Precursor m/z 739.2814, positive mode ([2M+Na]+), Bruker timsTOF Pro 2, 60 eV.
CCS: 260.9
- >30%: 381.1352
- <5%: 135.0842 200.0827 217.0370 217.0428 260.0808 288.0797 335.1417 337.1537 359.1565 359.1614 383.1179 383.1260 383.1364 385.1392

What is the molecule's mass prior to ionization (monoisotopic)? 358.1463
Formula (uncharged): C18H22N4O2S
Structural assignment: CSc1nccn1-c1cccc(C(=O)N(C)CC(=O)N2CCCC2)c1
